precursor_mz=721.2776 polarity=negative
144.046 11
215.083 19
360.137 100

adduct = [2M-H]-
formula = C21H19N3O3
fragments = 360.137 C21H18N3O3-, 215.083 C12H11N2O2-, 144.046 C9H6NO-
groups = amide; benzene ring; pyridine
name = N-[(3-cyclopropaneamidophenyl)methyl]-1-oxo-1,2-dihydroisoquinoline-3-carboxamide
smiles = O=C(NCc1cccc(NC(=O)C2CC2)c1)c1cc2ccccc2c(=O)[nH]1
instrument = Bruker timsTOF Pro 2
collision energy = stepped 20/40/60 eV
ccs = 256.5
